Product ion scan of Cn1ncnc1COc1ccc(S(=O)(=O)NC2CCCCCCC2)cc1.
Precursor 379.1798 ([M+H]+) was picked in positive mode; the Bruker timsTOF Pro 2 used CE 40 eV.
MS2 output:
(69.070,8%) (96.056,100%) (97.064,69%) (160.088,4%) (188.082,12%) (204.077,12%) (252.044,12%)
